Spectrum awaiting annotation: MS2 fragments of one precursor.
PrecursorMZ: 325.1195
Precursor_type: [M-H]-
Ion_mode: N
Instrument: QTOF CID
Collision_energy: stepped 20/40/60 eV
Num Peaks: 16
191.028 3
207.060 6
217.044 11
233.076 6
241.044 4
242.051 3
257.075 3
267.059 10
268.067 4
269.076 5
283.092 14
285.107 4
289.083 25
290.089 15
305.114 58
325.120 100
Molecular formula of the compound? C16H20F2N2OS
Best-matching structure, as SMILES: n1c(C2CCCC(F)(F)C2)[nH]c(=O)c2cc(C(C)(C)C)sc12
What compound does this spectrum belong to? 6-tert-butyl-2-(3,3-difluorocyclohexyl)-3H,4H-thieno[2,3-d]pyrimidin-4-one
